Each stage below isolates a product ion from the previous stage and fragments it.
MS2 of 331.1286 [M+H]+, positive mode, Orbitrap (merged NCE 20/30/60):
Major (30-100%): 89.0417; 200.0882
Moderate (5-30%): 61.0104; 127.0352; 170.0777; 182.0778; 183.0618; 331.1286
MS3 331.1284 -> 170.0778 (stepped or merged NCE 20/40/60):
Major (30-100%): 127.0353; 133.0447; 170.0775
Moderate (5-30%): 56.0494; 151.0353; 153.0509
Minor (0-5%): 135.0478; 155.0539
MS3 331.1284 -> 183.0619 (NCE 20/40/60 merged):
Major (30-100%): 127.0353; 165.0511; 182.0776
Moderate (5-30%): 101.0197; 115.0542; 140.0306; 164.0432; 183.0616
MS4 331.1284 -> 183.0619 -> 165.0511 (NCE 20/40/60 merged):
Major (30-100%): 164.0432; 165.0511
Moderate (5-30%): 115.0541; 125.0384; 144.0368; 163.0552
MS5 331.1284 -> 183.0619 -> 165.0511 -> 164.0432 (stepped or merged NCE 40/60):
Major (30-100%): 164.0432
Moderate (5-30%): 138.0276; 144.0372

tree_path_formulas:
C15H21F2N2O2S+ -(C6H11NO2S)-> C9H10F2N+
C15H21F2N2O2S+ -(C5H12N2OS)-> C10H9F2O+ -(H2O)-> C10H7F2+ -(H)-> C10H6F2+
formula	C15H20F2N2O2S
smiles	CSCC(C)NC(=O)NC1CCOC1c1ccc(F)c(F)c1
name	rac-1-[(2R,3S)-2-(3,4-difluorophenyl)oxolan-3-yl]-3-[1-(methylsulfanyl)propan-2-yl]urea
